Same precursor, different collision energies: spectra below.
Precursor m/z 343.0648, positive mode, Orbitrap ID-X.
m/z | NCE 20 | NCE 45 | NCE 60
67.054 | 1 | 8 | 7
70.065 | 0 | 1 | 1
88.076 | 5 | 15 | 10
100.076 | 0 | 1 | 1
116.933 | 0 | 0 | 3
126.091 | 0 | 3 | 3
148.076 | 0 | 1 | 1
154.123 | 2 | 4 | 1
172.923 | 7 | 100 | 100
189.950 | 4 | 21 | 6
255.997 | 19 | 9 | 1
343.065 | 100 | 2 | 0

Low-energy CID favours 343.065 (C14H20BrN2O3+), whereas high-energy CID favours 172.923 (C5H2BrO2+).
ADDUCT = [M+H]+
FRAGMENTS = 255.997 C10H11BrNO2+, 189.950 C5H5BrNO2+, 172.923 C5H2BrO2+, 88.076 C4H10NO+
FORMULA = C14H19BrN2O3
SMILES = O=C(NCC1(N2CCOCC2)CCC1)c1ccc(Br)o1
